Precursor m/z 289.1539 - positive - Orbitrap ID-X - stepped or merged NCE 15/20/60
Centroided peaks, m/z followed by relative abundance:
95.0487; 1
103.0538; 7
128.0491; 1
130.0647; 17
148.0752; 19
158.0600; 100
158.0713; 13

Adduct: [M+H]+
Formula: C16H20N2O3
Smiles: CCC(C)C(NC(=O)c1ccc2c(ccn2C)c1)C(=O)O
